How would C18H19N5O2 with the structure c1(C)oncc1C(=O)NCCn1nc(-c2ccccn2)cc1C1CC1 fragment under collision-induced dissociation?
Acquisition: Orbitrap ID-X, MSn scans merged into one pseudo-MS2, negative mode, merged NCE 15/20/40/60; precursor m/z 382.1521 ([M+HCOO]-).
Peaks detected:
336.147 100 C18H18N5O2-
295.120 2 C16H15N4O2-
184.088 36 C11H10N3-
151.051 79 C7H7N2O2-
121.041 10 C6H5N2O-
107.025 6 C5H3N2O-
82.030 18 C4H4NO-
65.014 4 C3HN2-
64.007 2 C3N2-
44.998 5
